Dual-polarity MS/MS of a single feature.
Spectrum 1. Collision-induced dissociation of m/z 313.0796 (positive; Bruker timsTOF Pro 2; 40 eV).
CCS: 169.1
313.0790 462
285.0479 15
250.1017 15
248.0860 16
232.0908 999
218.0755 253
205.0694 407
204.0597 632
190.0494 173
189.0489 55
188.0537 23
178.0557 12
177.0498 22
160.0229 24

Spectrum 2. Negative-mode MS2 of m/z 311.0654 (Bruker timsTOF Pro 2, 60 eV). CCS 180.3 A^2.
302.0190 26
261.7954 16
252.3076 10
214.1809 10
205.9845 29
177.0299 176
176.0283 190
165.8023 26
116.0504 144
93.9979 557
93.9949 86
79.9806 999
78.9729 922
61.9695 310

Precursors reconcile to 312.0723 from 313.0796 as [M+H]+; 312.0727 from 311.0654 as [M-H]-.
What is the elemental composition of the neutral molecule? C12H16N4O2S2
Main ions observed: from the [M+H]+ precursor, 232.0908 C12H14N3S+, 218.0755 C11H12N3S+, 204.0597 C10H10N3S+, 189.0489 C10H9N2S+
What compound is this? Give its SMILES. NS(=O)(=O)CCNc1ncnc2sc3c(c12)CCCC3
Name: 2-({8-thia-4,6-diazatricyclo[7.4.0.0,2,7]trideca-1(9),2,4,6-tetraen-3-yl}amino)ethane-1-sulfonamide
